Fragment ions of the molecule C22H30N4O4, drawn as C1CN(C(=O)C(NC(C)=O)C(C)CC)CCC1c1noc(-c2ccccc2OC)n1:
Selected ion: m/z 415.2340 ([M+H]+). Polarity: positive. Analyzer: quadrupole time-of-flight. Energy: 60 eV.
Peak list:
77.0390 10 C6H5+
86.0969 16 C5H12N+
92.0262 2
127.0874 3 C6H11N2O+
128.1078 2 C7H14NO+
135.0448 100
Ion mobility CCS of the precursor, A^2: 196.0
